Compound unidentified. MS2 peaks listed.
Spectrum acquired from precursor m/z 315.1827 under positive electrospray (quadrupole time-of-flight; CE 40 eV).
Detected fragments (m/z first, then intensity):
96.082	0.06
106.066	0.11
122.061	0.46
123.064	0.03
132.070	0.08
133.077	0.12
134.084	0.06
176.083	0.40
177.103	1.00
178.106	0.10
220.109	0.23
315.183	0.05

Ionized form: [M+H]+
Give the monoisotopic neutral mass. 314.1743
Identify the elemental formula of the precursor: C17H23N4O2+
From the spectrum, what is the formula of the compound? C17H22N4O2
Degrees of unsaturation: 9
Molecular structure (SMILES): c1(CNC(=O)c2ccc(C)n2C)ccc(N2CCOCC2)nc1
